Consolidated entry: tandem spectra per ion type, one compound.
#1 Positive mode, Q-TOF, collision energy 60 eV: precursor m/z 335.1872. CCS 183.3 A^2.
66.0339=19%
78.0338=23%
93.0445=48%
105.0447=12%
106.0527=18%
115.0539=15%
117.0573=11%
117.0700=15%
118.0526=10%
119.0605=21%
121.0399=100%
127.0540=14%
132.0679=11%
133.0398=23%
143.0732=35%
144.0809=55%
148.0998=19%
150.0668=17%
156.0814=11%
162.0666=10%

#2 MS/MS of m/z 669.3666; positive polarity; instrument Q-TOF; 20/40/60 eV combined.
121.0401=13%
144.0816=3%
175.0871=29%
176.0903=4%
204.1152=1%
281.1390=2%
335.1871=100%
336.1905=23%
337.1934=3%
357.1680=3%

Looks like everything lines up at 334.1799 from 335.1872 as [M+H]+; 334.1797 from 669.3666 as [2M+H]+ neutral.
Formula: C20H22N4O
Annotate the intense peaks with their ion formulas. from the [M+H]+ precursor, 144.0809 C10H10N+; 143.0732 C10H9N+; 133.0398 C7H5N2O+; 121.0399 C6H5N2O+; 93.0445 C5H5N2+
Structure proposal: O=C(NCCc1c[nH]c2ccccc12)c1ccc(NCC2CC2)nc1
Molecule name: 6-[(cyclopropylmethyl)amino]-N-[2-(1H-indol-3-yl)ethyl]pyridine-3-carboxamide
